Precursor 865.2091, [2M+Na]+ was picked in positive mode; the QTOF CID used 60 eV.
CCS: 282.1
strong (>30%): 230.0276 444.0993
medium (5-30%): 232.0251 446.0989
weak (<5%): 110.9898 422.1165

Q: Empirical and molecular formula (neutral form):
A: C22H19N3O4S
Q: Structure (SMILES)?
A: CNC(=O)C1CN(C(=O)c2cccc(NC(=O)c3cccs3)c2)c2ccccc2O1
